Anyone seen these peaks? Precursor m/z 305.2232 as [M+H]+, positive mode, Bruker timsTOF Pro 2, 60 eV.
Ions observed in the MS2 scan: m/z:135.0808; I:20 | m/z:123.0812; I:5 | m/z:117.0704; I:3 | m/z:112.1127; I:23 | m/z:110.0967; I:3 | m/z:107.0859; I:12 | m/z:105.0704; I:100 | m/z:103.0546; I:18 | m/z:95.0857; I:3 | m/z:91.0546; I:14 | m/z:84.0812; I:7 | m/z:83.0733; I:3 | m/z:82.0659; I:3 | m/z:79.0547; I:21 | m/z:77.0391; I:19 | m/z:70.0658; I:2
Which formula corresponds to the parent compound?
C18H28N2O2
Predicted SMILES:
NC(C)C1CCCN(C(=O)CCOc2ccc(C)c(C)c2)C1
Chemical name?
1-[3-(1-aminoethyl)piperidin-1-yl]-3-(3,4-dimethylphenoxy)propan-1-one
